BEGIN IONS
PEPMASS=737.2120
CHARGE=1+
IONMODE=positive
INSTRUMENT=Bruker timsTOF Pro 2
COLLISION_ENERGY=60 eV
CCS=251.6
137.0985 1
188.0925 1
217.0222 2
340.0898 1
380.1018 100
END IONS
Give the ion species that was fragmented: [2M+Na]+. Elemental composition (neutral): C16H18F3N3OS. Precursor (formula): C32H36F6N6NaO2S2+. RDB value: 8. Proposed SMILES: CCCN(CC(=O)Nc1nc(-c2ccc(F)cc2)cs1)CC(F)F. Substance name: 2-[(2,2-difluoroethyl)(propyl)amino]-N-[4-(4-fluorophenyl)-1,3-thiazol-2-yl]acetamide.
